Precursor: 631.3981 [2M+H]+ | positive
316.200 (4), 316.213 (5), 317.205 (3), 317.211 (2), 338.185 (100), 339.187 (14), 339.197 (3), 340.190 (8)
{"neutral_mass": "315.1947", "formula": "C18H25N3O2", "instrument": "Bruker timsTOF Pro 2", "collision_energy": "40 eV", "ccs": "235.4"}
